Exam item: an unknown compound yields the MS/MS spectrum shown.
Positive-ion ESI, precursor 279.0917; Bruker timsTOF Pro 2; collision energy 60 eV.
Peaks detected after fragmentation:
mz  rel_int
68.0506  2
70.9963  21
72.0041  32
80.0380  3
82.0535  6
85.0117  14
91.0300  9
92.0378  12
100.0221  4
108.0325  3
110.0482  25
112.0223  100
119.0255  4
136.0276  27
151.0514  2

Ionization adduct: [M+H]+. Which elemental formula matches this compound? C12H14N4O2S. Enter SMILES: COc1ncccc1NC(=O)NCc1nc(C)cs1.
